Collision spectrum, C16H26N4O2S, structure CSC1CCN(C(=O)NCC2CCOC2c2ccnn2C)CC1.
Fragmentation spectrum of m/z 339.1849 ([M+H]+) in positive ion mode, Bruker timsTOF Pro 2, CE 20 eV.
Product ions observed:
153.103 999
158.064 153
165.103 321
187.090 39
257.133 31
339.186 184
CCS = 173.6
